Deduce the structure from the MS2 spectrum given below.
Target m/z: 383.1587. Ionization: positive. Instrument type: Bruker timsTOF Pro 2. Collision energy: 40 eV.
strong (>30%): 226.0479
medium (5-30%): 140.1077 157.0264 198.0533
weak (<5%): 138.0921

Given [M+H]+, one obtains M = 383.1587 - 1.0073 = 382.1514 Da.
Accurate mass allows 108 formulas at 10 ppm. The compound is C19H21F3N2O3 (+2.6 ppm, 9 rings plus double bonds).
Fragment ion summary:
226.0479 C11H7F3NO+, loss of C8H15NO2
198.0533 C10H7F3N+, loss of C9H15NO3
140.1077 C8H14NO+, loss of C11H8F3NO2
Substructures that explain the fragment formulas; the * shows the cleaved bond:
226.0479 *C(=O)c1cc2cc(C(F)(F)F)ccc2n1C
198.0533 *c1cc2cc(C(F)(F)F)ccc2n1C
Formula C19H21F3N2O3 - structure Cn1c(C(=O)N2CCCCC2CCC(=O)O)cc2cc(C(F)(F)F)ccc21.
